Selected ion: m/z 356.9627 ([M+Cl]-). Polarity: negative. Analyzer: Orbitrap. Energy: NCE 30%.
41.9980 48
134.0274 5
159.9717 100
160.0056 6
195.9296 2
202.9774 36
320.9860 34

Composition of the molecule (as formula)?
C11H12Cl2N2O3S
Product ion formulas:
320.9860 C11H11Cl2N2O3S-, 202.9774 C7H5Cl2N2O-, 159.9717 C6H4Cl2N-, 134.0274 C4H8NO2S-, 41.9980 CNO-
Which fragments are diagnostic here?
41.9980 = cyanate
Groups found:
sulfone, urea, benzene ring, aryl chloride
Top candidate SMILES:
O=C(Nc1ccc(Cl)c(Cl)c1)NC1CCS(=O)(=O)C1
